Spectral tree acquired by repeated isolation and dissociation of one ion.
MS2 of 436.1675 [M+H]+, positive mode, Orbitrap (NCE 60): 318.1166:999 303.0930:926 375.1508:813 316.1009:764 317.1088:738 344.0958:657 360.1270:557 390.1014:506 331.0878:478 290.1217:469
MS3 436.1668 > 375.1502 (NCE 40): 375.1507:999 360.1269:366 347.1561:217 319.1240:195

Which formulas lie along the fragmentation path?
C24H23FN3O4+ -(CH3NO2)-> C23H20FN2O2+
- Composition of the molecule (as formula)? C24H22FN3O4
- So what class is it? Alkaloids and derivatives > Camptothecins
- Chemical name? Exatecan
- Structure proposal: c12c(nc3cc(F)c(C)c4c3c1C(N)CC4)-c1cc3c(c(=O)n1C2)COC(=O)C3(O)CC
